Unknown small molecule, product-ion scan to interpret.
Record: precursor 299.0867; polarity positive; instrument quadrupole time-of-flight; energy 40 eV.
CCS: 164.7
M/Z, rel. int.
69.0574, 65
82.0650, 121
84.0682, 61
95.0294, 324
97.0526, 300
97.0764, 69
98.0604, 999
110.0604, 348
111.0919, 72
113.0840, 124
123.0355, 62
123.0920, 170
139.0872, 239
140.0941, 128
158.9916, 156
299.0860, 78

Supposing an [M+H]+ ion, M works out to 299.0867 - 1.0073 = 298.0794 Da.
Accurate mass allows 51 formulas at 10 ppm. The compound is C13H15FN2O3S (+2.3 ppm, 7 rings plus double bonds).
Taking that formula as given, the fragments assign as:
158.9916 C6H4FO2S+, loss of C7H12N2O
140.0941 C7H12N2O+, loss of C6H4FO2S
139.0872 C7H11N2O+, loss of C6H5FO2S
123.0920 C7H11N2+, loss of C6H5FO3S
113.0840 C6H11NO+, loss of C7H5FNO2S
110.0604 C6H8NO+, loss of C7H8FNO2S
98.0604 C5H8NO+, loss of C8H8FNO2S
97.0526 C5H7NO+, loss of C8H9FNO2S
95.0294 C6H4F+, loss of C7H12N2O3S
Give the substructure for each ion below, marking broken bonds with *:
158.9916 *S(=O)(=O)c1ccccc1F
140.0941 *N1CCN2C(=O)CCC2C1
139.0872 *N1CCN2C(=O)CCC2C1
95.0294 *c1ccccc1F
Everything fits 2-(2-fluorobenzenesulfonyl)-octahydropyrrolo[1,2-a]pyrazin-6-one, C13H15FN2O3S, SMILES O=C1CCC2CN(S(=O)(=O)c3ccccc3F)CCN12.
